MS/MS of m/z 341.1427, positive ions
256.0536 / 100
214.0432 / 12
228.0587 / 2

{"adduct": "[M+H]+", "neutral_mass": "340.1358", "candidate_formulas": "C14H25FO6S (-0.5 ppm), C18H20N4OS (-1.1 ppm), C7H20ClF3N8O2 (+1.3 ppm); 29 CHNOPSFCl formulas within 5 ppm", "formula": "C18H20N4OS", "precursor_ion": "C18H21N4OS+", "groups": "amide, thioether, benzene ring, pyridine, piperidine", "smiles": "Cc1cc2nnc(SCC(=O)N3CCCCC3)n2c2ccccc12", "instrument": "Orbitrap ID-X", "collision_energy": "NCE 30%"}
